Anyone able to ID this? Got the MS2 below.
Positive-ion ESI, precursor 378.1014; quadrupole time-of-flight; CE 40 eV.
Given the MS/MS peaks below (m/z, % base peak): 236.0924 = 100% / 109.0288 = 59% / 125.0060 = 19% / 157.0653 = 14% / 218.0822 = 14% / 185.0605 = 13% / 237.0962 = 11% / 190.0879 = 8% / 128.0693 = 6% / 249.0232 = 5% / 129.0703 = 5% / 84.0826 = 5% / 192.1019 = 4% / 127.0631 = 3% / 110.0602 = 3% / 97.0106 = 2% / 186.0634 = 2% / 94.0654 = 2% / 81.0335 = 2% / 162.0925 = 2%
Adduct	[M+H]+
Diagnostic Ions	84.0826 = tetrahydropyridinium (piperidine type)
Formula	C18H19NO6S
Smiles	C(c1ccoc1C(=O)N1CCCC(C(=O)O)C1)S(=O)(=O)c1ccccc1
